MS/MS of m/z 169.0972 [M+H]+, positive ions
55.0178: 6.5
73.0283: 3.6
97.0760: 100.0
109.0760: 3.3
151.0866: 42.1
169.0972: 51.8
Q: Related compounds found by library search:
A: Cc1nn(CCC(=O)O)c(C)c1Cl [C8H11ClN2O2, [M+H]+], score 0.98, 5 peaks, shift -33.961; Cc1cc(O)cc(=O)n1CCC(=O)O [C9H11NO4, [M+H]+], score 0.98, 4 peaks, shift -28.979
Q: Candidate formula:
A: C8H12N2O2
Q: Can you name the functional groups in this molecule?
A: carboxylic acid, pyrazole
Q: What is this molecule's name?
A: 3-(3,5-dimethyl-1H-pyrazol-1-yl)propanoic acid
Q: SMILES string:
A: Cc1cc(C)n(CCC(=O)O)n1
Q: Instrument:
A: Orbitrap ID-X
Q: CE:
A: NCE 20
